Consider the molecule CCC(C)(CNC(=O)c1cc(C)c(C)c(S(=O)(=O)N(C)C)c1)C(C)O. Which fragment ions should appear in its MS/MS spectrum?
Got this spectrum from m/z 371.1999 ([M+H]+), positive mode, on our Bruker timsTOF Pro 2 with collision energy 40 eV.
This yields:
> (133.065 12%)
> (148.076 11%)
> (167.016 6%)
> (195.011 16%)
> (197.027 12%)
> (240.069 100%)
> (242.067 6%)
CCS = 194.8
